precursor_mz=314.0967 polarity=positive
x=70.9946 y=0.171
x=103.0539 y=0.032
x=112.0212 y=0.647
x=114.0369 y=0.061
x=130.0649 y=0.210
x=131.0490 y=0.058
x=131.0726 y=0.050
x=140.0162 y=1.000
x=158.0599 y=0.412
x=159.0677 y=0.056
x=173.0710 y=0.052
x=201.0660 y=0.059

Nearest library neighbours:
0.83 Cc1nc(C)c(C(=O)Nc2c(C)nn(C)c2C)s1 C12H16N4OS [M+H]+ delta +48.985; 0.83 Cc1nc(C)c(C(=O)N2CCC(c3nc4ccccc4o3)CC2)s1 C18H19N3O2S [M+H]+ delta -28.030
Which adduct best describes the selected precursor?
[M+H]+
Formula:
C16H15N3O2S
What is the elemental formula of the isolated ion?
C16H16N3O2S+
Peak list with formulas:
158.0599 C10H8NO+; 140.0162 C6H6NOS+; 130.0649 C9H8N+; 114.0369 C5H8NS+; 112.0212 C5H6NS+
m/z 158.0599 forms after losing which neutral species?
C6H8N2OS
Q: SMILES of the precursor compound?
n1cc(CNC(=O)c2sc(C)nc2C)ccc1-c1ccco1
Which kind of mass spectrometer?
Orbitrap ID-X
Collision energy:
60% (normalized)
